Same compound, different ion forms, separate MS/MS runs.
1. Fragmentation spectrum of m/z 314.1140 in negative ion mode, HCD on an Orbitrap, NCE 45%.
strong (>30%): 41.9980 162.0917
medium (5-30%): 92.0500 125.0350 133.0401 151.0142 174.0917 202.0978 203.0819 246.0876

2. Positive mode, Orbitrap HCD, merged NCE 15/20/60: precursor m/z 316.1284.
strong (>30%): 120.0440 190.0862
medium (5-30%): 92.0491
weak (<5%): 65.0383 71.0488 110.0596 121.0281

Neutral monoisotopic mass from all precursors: 315.1213 from 314.1140 as [M-H]-, 315.1211 from 316.1284 as [M+H]+.
{"formula": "C16H17N3O4", "fragments": "from the [M-H]- precursor, 246.0876 C12H12N3O3-, 203.0819 C11H11N2O2-, 162.0917 C10H12NO-, 133.0401 C7H5N2O-, 41.9980 CNO-", "smiles": "CCCC(=O)Nc1ccc(C(=O)NNC(=O)c2ccco2)cc1"}
